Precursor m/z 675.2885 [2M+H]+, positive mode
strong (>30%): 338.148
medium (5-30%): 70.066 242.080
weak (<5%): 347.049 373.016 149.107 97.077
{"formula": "C17H18F3N3O", "fragments": "338.148 C17H19F3N3O+; 70.066 C4H8N+", "diagnostic_ions": "70.066 = pyrrolinium (proline/pyrrolidine immonium)", "smiles": "Cc1n[nH]c(C)c1C1CCCN1C(=O)Cc1cc(F)c(F)cc1F", "instrument": "Bruker timsTOF Pro 2", "collision_energy": "20/40/60 eV combined", "ccs": "237.3"}
